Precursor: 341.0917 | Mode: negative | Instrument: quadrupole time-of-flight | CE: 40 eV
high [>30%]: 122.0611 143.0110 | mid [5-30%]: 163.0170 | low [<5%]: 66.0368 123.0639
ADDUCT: [M-H]-
NEUTRAL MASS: 342.0991
FORMULA: C16H14F4N2O2
FRAGMENTS: 163.0170 C7H3F4-; 143.0110 C7H2F3-; 122.0611 C7H8NO-
RDBE: 9
GROUPS: amide; benzene ring; trifluoromethyl; aryl fluoride
SMILES: O=C(NCc1noc2c1CCCC2)c1cc(C(F)(F)F)ccc1F
